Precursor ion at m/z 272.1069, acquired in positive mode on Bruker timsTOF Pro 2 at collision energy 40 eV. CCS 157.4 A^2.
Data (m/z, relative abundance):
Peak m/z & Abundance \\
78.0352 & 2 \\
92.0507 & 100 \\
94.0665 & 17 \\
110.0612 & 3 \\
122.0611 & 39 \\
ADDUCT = [M+H]+
CANDIDATE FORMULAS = C11H17N3O3S (+2.1 ppm), C9H22NO4PS (-4.0 ppm), C10H22ClNO3S (-4.7 ppm), C6H18ClN7OS (+5.2 ppm), C11H17F4NS (-8.0 ppm); 26 CHNOPSFCl formulas within 10 ppm
FORMULA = C11H17N3O3S
PRECURSOR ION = C11H18N3O3S+
FRAGMENTS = 122.0611 C7H8NO+; 94.0665 C6H8N+; 92.0507 C6H6N+
SMILES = COc1ncccc1CN1CCC(S(N)(=O)=O)C1
